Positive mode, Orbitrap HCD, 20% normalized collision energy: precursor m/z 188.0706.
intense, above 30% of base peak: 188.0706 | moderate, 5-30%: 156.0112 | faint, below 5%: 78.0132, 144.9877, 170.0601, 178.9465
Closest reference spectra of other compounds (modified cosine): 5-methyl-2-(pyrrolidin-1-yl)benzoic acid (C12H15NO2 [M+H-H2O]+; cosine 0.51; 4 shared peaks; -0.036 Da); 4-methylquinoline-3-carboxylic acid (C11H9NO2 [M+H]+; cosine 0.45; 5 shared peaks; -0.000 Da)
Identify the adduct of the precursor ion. [M+H]+
Which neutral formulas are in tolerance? C11H9NO2 (0.0 ppm), C6H10ClN5 (+4.5 ppm), C6H12F3NS (-5.0 ppm)
Empirical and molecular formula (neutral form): C11H9NO2
Suggested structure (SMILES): Cc1nc2ccccc2cc1C(=O)O
